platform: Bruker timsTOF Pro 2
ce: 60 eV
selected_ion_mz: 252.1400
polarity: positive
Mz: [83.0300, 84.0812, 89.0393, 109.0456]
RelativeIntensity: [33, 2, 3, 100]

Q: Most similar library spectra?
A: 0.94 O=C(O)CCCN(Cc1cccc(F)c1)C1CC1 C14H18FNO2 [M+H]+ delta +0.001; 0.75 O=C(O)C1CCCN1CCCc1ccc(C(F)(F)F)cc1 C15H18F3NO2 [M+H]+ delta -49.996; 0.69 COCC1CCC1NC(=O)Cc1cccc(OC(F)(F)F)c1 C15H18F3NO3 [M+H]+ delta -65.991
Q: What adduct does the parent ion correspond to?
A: [M+H]+
Q: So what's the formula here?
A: C14H18FNO2
Q: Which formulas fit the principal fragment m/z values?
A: 109.0456 C7H6F+
Q: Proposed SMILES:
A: COCC1CCC1NC(=O)Cc1cccc(F)c1
